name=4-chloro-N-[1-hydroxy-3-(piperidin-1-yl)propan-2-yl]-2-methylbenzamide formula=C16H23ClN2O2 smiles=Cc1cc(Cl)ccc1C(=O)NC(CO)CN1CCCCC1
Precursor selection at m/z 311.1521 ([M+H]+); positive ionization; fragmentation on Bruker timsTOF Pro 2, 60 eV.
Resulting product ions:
**large (> 30 %)** 125.0159 [C7H6Cl+]; 153.0116 [C8H6ClO+]
**medium (5–30 %)** 89.0392 [C7H5+]; 99.0001; 117.0578 [C8H7N+]; 152.0268 [C8H7ClN+]
**small (≤ 5 %)** 98.0974 [C6H12N+]; 178.0421 [C10H9ClN+]
CCS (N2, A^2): 175.9
